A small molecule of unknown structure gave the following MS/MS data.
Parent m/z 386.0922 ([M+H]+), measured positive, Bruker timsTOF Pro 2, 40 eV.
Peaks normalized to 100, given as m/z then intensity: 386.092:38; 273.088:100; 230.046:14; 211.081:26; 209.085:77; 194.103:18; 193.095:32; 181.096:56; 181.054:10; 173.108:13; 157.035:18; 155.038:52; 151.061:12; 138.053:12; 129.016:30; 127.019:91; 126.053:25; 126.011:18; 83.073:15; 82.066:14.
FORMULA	C14H19ClF3N3O2S
SMILES	S(C)(=O)(=O)N(CC(F)(F)F)C1CCN(Cc2ncccc2Cl)CC1
